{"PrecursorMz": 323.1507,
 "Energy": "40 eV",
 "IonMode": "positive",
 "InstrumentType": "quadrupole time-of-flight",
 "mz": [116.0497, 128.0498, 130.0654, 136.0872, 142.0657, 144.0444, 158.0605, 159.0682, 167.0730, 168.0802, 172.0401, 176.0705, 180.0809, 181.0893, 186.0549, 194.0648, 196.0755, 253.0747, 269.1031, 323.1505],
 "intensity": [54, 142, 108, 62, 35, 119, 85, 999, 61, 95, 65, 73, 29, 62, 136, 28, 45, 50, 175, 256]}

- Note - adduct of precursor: [M+H]+
- Candidate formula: C18H18N4O2
- Annotated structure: COc1cc(C(=O)Nc2cnn(CC3CC3)c2)c2ccccc2n1
